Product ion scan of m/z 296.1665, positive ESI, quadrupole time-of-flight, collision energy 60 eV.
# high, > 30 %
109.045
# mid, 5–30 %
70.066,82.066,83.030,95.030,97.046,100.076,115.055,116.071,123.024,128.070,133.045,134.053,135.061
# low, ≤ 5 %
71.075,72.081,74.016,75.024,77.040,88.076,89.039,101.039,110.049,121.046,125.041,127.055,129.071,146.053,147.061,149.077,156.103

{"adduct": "[M+H]+", "candidate_formulas": "C16H22FNO3 (+2.9 ppm), C14H24F3NS (+3.6 ppm), C16H25NO2S (-4.7 ppm), C10H23FN5O2P (+6.4 ppm); 18 CHNOPSFCl formulas within 10 ppm", "formula": "C16H22FNO3", "fragments": "128.070 C6H10NO2+, 116.071 C5H10NO2+, 109.045 C7H6F+, 95.030 C6H4F+, 70.066 C4H8N+", "diagnostic_ions": "109.045 = fluorobenzyl", "smiles": "C1(c2ccc(F)cc2)CC(N(C)CC(=O)OCC)CCO1"}
